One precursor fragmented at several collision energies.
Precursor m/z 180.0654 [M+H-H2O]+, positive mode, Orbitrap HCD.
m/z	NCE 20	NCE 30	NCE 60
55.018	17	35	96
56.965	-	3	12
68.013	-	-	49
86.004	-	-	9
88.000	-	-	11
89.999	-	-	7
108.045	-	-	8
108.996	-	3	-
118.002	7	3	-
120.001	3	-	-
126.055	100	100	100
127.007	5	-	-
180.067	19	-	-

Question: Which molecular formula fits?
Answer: C9H11NO4
Question: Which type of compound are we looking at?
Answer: Organoheterocyclic compounds / Pyridines and derivatives
Question: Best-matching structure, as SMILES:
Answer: Cc1cc(O)cc(=O)n1CCC(=O)O
